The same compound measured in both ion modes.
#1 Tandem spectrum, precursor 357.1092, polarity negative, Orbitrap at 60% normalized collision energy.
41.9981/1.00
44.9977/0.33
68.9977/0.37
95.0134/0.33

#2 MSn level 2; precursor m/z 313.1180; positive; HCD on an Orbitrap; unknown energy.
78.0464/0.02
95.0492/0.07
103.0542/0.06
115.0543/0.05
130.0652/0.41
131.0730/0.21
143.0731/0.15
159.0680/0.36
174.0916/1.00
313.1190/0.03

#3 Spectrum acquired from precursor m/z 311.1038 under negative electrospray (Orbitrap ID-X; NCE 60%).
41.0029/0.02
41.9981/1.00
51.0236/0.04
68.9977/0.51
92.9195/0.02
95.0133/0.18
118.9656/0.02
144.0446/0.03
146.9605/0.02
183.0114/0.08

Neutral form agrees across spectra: 312.1110 from 357.1092 as [M+HCOO]-; 312.1107 from 313.1180 as [M+H]+; 312.1111 from 311.1038 as [M-H]-.
Question: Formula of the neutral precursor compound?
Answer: C17H16N2O4
Question: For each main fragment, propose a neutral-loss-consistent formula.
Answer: from the [M+HCOO]- precursor, 95.0134 C5H3O2-, 41.9981 CNO-
Question: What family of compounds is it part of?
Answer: Indoles and derivatives / Indoles
Question: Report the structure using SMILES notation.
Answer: C(=O)(NCCc1c[nH]c2ccc(OC)cc12)c1cc(=O)cco1
Question: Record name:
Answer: Piromelatine
